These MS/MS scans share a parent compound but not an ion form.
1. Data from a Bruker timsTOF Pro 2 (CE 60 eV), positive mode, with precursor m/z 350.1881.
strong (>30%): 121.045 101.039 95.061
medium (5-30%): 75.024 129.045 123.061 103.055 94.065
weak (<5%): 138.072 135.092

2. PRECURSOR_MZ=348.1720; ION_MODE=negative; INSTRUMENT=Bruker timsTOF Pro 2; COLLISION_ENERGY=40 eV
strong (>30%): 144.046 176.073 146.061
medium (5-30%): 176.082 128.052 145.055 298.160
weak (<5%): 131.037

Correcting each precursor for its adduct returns 349.1808 from 350.1881 as [M+H]+; 349.1793 from 348.1720 as [M-H]-.
Formula: C18H24FN3O3
MS2 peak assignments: from the [M+H]+ precursor, 138.072 C8H9FN+; 123.061 C8H8F+; 121.045 C8H6F+; 95.061 C5H7N2+; 94.065 C6H8N+
Connectivity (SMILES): COC(C)(C(=O)NCC(CO)Cc1cnn(C)c1)c1ccccc1F
Substance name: 2-(2-fluorophenyl)-N-{3-hydroxy-2-[(1-methyl-1H-pyrazol-4-yl)methyl]propyl}-2-methoxypropanamide
